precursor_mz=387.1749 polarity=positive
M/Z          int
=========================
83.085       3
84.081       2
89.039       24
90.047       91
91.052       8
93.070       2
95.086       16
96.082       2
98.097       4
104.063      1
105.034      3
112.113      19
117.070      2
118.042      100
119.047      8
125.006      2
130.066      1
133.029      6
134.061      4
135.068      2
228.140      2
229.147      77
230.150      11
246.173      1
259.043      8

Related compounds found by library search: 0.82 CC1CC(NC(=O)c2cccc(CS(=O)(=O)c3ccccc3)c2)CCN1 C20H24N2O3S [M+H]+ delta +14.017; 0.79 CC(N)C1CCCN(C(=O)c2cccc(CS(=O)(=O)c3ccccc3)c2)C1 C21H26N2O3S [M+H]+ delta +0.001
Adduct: [M+H]+
Neutral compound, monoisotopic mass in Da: 386.1664
What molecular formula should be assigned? C21H26N2O3S
Key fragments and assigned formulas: 229.147 C15H19NO+; 118.042 C8H6O+; 90.047 C7H6+
Do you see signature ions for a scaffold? 105.034 = benzoyl
Resolved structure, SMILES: CC1CCCN(C(=O)c2cccc(CS(=O)(=O)c3ccccc3)c2)C1CN
Instrument: Bruker timsTOF Pro 2
CE: 60 eV
CCS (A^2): 202.1
